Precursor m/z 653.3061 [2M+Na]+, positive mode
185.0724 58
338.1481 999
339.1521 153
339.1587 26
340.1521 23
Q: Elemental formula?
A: C17H21N3O3
Q: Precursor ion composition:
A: C34H42N6NaO6+
Q: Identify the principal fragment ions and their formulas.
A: 338.1481 C17H21N3NaO3+
Q: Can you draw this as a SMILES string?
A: CCOCc1ccc(NC(=O)c2c(C)c(C)nn(C)c2=O)cc1
Q: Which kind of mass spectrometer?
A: Bruker timsTOF Pro 2
Q: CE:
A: 60 eV
Q: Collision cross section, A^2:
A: 250.8
